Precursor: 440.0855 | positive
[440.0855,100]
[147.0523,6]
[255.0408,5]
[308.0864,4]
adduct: [M+Na]+
formula: C17H18F3N3O4S
precursor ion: C17H18F3N3NaO4S+
fragments: 147.0523 C6H8N2NaO+
smiles: Cc1cc(C)nc(OC2CCN(S(=O)(=O)c3ccc(OC(F)(F)F)cc3)C2)n1
instrument: Orbitrap ID-X
collision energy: NCE 20/45/60 merged
